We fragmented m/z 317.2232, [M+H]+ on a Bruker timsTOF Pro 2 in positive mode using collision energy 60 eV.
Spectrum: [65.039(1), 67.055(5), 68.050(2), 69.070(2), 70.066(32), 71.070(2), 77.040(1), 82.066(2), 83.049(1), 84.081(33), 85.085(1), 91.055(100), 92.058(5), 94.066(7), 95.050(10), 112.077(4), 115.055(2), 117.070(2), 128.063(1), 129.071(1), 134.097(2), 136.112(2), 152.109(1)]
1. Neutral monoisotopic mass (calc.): 316.2151
2. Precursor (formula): C19H29N2O2+
3. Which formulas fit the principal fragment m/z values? 91.055 C7H7+, 84.081 C5H10N+, 70.066 C4H8N+
4. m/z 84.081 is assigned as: C5H10N+
5. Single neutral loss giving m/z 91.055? C12H22N2O2
6. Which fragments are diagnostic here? 91.055 = benzyl/tropylium; 70.066 = pyrrolinium (proline/pyrrolidine immonium)
7. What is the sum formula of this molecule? C19H28N2O2
8. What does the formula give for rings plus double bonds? 7
9. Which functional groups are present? amide, primary amine, benzene ring, pyrrolidine
10. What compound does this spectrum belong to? 2-[3-(3-phenylpropoxy)pyrrolidine-1-carbonyl]cyclopentan-1-amine
11. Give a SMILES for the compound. NC1CCCC1C(=O)N1CCC(OCCCc2ccccc2)C1
